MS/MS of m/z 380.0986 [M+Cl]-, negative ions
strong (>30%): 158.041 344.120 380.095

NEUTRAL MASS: 345.1289
FORMULA: C18H17F2N3O2
PRECURSOR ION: C18H17ClF2N3O2-
SMILES: c1(NC(=O)Nc2ccc(OC(F)F)cc2)cn(CC)c2ccccc12
INSTRUMENT: Orbitrap ID-X
COLLISION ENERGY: NCE 15
